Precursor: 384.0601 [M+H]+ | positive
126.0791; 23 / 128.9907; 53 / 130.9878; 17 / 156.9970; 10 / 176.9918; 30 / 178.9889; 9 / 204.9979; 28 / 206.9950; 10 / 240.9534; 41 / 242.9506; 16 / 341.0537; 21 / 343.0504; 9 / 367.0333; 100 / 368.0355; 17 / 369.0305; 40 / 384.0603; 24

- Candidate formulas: C13H16ClF2N3O4S (+2.6 ppm), C18H19Cl2NO2S (+3.8 ppm), C24H11ClFNO (+3.9 ppm), C17H13N5O2S2 (+4.6 ppm), C11H16ClFN5O5P (-8.7 ppm); 178 CHNOPSFCl formulas within 10 ppm
- Identify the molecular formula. C13H16ClF2N3O4S
- Fragment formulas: 367.0333 C13H14ClF2N2O4S+; 341.0537 C12H16ClF2N2O3S+; 240.9534 C7H4ClF2O3S+; 128.9907 C6H3ClF+; 126.0791 C6H10N2O+
- Translate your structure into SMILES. NC(=O)N1CCCN(S(=O)(=O)c2ccc(OC(F)F)c(Cl)c2)CC1
- MS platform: Bruker timsTOF Pro 2
- CE: 20/40/60 eV combined
- Collision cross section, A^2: 181.5
